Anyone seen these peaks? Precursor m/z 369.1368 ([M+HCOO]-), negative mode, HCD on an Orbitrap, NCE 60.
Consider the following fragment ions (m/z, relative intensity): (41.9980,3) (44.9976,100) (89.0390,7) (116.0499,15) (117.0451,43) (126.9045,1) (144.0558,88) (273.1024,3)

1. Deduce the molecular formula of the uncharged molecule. C18H17FN4O
2. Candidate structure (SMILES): Cc1cccc(C(=O)NCCn2cc(-c3ccccc3)nn2)c1F
